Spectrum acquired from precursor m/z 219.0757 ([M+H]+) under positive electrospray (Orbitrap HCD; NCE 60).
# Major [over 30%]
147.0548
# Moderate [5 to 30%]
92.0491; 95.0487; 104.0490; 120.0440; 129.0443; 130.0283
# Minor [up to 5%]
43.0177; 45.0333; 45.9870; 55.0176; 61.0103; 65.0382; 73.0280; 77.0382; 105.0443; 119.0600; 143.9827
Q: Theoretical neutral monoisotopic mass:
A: 218.0691
Q: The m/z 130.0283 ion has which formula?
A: C8H4NO+
Q: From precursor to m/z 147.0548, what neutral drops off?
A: C3H4O2
Q: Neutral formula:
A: C11H10N2O3
Q: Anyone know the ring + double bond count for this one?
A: 8
Q: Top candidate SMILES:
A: O=C(O)CCn1cnc2ccccc2c1=O
